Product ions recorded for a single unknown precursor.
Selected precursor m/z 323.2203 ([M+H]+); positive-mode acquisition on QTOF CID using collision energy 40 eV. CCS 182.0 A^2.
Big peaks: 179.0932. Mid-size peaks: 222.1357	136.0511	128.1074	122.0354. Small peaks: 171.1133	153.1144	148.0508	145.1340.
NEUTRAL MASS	322.2117
PRECURSOR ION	C15H27N6O2+
FRAGMENTS	222.1357 C10H16N5O+; 179.0932 C8H11N4O+; 122.0354 C5H4N3O+
FORMULA	C15H26N6O2
RDBE	6
GROUPS	tertiary amine, urea, morpholine, pyrazole
SMILES	CC1CN(CCNC(=O)Nc2cc3n(n2)CCN(C)C3)CCO1
